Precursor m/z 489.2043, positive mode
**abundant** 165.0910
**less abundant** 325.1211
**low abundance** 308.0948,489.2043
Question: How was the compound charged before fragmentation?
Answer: [M+H]+
Question: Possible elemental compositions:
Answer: C26H25FN6O3 (-0.4 ppm), C17H28N8O9 (-1.8 ppm), C17H30F6N2O7 (+2.7 ppm), C33H28O4 (-3.6 ppm), C24H30FN4O4P (-3.8 ppm); 143 CHNOPSFCl formulas within 5 ppm
Question: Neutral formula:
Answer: C26H25FN6O3
Question: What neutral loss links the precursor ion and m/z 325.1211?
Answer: C10H12O2
Question: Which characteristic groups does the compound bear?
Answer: amide, methoxy, benzene ring, pyrazole, aryl fluoride
Question: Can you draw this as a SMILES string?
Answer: COc1ccc(C(C)NC(=O)CCc2nnc3c4cc(-c5ccc(F)cc5)nn4ccn23)cc1OC
Question: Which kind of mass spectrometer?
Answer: Orbitrap ID-X
Question: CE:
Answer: NCE 20
